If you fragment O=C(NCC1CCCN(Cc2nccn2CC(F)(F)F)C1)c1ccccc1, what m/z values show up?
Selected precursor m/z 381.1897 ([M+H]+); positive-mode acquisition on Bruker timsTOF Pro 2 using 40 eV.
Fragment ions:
strong (>30%): 231.1496 [C14H19N2O+]
medium (5-30%): 105.0338 [C7H5O+] 110.0968 [C7H12N+]
weak (<5%): 77.0393 163.0479 [C6H6F3N2+] 188.1076 [C12H14NO+] 200.1069 [C13H14NO+]
CCS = 185.9
